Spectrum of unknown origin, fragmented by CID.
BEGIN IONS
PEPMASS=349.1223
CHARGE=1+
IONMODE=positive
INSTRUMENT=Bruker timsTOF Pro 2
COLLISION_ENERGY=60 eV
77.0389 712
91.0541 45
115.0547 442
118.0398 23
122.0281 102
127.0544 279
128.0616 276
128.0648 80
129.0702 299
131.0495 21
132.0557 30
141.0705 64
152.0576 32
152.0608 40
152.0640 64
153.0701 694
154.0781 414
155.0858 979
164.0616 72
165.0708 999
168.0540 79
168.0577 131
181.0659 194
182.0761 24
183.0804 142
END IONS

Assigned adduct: [M+H]+. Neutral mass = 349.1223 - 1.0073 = 348.1150 Da.
Elemental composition C17H20N2O4S (+1.9 ppm, RDBE 9), picked from 91 formulas within 10 ppm.
Diagnostic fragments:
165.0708 C13H9+, loss of C4H12N2O4S
155.0858 C12H11+, loss of C5H10N2O4S
154.0781 C12H10+, loss of C5H11N2O4S
153.0701 C12H9+, loss of C5H12N2O4S
77.0389 C6H5+, loss of C11H16N2O4S; phenyl
Conclusion: 2-(N-methylmethanesulfonamido)-N-[(2-phenoxyphenyl)methyl]acetamide, C17H20N2O4S, CN(CC(=O)NCc1ccccc1Oc1ccccc1)S(C)(=O)=O.
